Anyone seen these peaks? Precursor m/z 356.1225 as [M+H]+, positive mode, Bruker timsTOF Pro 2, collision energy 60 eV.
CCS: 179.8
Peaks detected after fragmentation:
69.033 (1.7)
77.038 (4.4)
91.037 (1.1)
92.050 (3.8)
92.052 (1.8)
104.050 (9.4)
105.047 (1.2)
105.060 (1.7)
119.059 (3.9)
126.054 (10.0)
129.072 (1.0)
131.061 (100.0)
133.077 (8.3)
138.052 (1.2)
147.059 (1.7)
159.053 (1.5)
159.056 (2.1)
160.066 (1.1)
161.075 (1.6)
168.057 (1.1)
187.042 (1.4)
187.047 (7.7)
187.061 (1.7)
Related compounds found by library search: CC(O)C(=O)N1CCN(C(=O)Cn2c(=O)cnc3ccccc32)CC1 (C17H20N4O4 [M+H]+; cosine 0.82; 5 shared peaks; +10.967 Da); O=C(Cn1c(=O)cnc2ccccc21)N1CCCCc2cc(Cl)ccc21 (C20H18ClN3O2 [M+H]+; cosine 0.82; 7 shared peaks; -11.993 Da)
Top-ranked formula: C16H16F3N3O3
Fragment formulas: 131.061 C8H7N2+, 126.054 C4H7F3N+, 119.059 C7H7N2+, 92.050 C6H6N+, 77.038 C6H5+
What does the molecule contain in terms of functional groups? amide; benzene ring; trifluoromethyl
Structure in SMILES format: O=C(Cn1c(=O)cnc2ccccc21)N(CC(F)(F)F)C1CCOC1
